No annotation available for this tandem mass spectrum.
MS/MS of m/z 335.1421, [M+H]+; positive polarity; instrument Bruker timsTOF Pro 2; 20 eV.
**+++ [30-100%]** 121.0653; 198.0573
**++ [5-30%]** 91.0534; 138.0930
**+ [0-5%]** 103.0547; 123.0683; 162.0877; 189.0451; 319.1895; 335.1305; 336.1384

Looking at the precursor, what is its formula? C17H23N2O3S+
Give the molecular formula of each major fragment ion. 198.0573 C9H12NO2S+; 138.0930 C8H12NO+; 123.0683 C7H9NO+; 121.0653 C8H9O+; 91.0534 C7H7+
Which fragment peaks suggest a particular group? 91.0534 = benzyl/tropylium
Best-fit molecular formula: C17H22N2O3S
Unsaturation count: 8
Inferred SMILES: CNS(=O)(=O)c1cccc(C(C)NCc2cccc(OC)c2)c1
Name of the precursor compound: 3-(1-{[(3-methoxyphenyl)methyl]amino}ethyl)-N-methylbenzene-1-sulfonamide
